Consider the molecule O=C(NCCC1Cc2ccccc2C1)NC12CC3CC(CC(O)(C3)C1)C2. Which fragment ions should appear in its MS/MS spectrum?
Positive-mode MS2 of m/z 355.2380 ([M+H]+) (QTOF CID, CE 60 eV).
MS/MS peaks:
m/z = 77.0392 | h = 37 | ann = C6H5+
m/z = 79.0553 | h = 9 | ann = C6H7+
m/z = 81.0706 | h = 13 | ann = C6H9+
m/z = 91.0547 | h = 60 | ann = C7H7+
m/z = 93.0703 | h = 87 | ann = C7H9+
m/z = 94.0653 | h = 2 | ann = C6H8N+
m/z = 95.0496 | h = 51 | ann = C6H7O+
m/z = 103.0547 | h = 4 | ann = C8H7+
m/z = 105.0703 | h = 30 | ann = C8H9+
m/z = 107.0858 | h = 34 | ann = C8H11+
m/z = 109.0652 | h = 26 | ann = C7H9O+
m/z = 115.0541 | h = 13 | ann = C9H7+
m/z = 117.0704 | h = 87 | ann = C9H9+
m/z = 128.0618 | h = 6 | ann = C10H8+
m/z = 129.0702 | h = 6 | ann = C10H9+
m/z = 130.0780 | h = 18 | ann = C10H10+
m/z = 133.1014 | h = 9 | ann = C10H13+
m/z = 143.0859 | h = 11 | ann = C11H11+
m/z = 145.1016 | h = 100 | ann = C11H13+
m/z = 151.1122 | h = 9 | ann = C10H15O+
